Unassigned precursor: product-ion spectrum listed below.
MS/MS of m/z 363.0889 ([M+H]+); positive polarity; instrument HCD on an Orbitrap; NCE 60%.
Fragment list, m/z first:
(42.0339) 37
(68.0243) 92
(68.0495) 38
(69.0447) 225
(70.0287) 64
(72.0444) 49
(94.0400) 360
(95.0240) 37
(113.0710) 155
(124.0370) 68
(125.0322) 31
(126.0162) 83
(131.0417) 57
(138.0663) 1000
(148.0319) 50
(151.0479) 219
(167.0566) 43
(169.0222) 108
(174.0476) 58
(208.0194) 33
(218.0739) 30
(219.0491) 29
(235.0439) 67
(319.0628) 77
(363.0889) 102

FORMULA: C11H12F6N4O3
NAME: 2-(4-morpholinyl)-4,6-bis(2,2,2-trifluoroethoxy)-1,3,5-triazine
SMILES: C1COCCN1c1nc(OCC(F)(F)F)nc(OCC(F)(F)F)n1
